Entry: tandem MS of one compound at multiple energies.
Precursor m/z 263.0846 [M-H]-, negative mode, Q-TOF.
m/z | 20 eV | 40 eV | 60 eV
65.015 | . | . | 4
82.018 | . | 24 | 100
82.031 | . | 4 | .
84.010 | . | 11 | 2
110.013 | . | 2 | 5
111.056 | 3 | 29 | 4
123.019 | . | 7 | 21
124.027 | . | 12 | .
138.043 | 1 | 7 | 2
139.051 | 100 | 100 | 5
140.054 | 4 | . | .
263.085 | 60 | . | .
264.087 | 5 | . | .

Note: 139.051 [C6H7N2O2-] is the top peak at low CE, replaced by 82.018 [C3H2N2O-] once the energy is high.
Determine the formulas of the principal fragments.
139.051 C6H7N2O2-; 124.027 C5H4N2O2-; 123.019 C5H3N2O2-; 111.056 C5H7N2O-; 84.010 C3H2NO2-; 82.018 C3H2N2O-
Top-ranked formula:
C13H13FN2O3
Substance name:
6-[(3-fluoro-4-hydroxyphenyl)methyl]-4,7-diazaspiro[2.5]octane-5,8-dione
Best-matching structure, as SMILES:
C12(CC1)NC(=O)C(Cc1ccc(O)c(F)c1)NC2=O
